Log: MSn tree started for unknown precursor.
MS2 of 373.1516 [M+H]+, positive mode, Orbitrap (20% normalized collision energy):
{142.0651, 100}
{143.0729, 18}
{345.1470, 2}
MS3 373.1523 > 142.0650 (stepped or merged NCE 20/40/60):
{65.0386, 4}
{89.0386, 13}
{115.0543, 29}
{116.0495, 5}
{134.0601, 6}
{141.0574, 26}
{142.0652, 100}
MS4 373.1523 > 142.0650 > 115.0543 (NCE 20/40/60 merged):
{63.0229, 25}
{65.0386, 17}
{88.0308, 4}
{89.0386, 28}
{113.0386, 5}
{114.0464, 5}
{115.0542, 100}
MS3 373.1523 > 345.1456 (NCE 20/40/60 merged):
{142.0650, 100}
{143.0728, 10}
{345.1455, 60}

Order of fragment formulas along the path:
C19H17N8O+ -(C9H9N7O)-> C10H8N+ -(CHN)-> C9H7+
C19H17N8O+ -(N2)-> C19H17N6O+
Question: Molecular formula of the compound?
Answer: C19H16N8O
Question: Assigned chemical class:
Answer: Organoheterocyclic compounds / Quinolines and derivatives
Question: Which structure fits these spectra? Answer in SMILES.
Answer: OCCn1cc(-c2cnc3nnn(Cc4ccc5ncccc5c4)c3n2)cn1
